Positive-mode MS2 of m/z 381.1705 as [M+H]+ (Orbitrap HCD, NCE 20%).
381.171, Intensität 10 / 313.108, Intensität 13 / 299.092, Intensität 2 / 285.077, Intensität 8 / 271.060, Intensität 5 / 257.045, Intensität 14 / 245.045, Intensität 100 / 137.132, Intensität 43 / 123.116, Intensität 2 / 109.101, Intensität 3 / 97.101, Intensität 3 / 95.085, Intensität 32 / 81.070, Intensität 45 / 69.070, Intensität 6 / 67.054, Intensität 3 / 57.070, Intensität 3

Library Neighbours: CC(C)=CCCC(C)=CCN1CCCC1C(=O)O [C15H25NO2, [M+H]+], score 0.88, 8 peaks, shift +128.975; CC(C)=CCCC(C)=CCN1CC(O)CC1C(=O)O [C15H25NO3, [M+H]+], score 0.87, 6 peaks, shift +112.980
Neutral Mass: 380.1624
Formula: C23H24O5
Fragments: 245.045 C13H9O5+, 137.132 C10H17+, 81.070 C6H9+
Diagnostic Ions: 69.070 = prenyl cation, 57.070 = butyl cation
Np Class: Shikimates and Phenylpropanoids / Xanthones
Smiles: CC(C)=CCCC(C)=CCOc1ccc2oc3cc(O)cc(O)c3c(=O)c2c1
Name: 7-[(2E)-3,7-dimethylocta-2,6-dienoxy]-1,3-dihydroxyxanthen-9-one
Main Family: Hypericaceae
